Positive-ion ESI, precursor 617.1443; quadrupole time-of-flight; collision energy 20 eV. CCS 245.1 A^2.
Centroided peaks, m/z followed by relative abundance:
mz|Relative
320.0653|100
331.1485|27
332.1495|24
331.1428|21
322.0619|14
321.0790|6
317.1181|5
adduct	[2M+Na]+
formula	C14H16ClNO4
precursor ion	C28H32Cl2N2NaO8+
fragments	320.0653 C14H16ClNNaO4+
